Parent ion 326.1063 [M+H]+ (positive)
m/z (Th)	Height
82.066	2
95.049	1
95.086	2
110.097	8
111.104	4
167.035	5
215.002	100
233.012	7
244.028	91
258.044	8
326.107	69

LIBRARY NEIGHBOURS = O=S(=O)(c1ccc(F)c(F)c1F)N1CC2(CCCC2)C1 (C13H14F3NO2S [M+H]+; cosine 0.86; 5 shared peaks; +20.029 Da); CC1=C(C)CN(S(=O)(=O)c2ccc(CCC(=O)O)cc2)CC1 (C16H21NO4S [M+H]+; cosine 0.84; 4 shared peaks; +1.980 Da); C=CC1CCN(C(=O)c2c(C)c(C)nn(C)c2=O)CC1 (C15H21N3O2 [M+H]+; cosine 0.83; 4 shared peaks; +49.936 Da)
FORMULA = C15H19NO5S
PRECURSOR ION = C15H20NO5S+
GROUPS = carboxylic acid, methoxy, sulfonamide, benzene ring, piperidine
SMILES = C=CC1CCN(S(=O)(=O)c2ccc(C(=O)O)cc2OC)CC1
NAME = 4-[(4-ethenylpiperidin-1-yl)sulfonyl]-3-methoxybenzoic acid
INSTRUMENT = Bruker timsTOF Pro 2
COLLISION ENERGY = 20 eV
CCS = 171.5
